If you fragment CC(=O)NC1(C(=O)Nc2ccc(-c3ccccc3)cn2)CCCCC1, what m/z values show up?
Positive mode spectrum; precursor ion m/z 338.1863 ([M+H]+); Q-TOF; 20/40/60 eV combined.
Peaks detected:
Tall [>30%] | 98.0968 [C6H12N+]; 171.0923 [C11H11N2+]; 320.1761 [C20H22N3O+]; 154.0657 [C11H8N+]
Medium [5-30%] | 140.1074 [C8H14NO+]; 195.0920 [C13H11N2+]; 338.1866 [C20H24N3O2+]; 127.0547
Collision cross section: 187.3
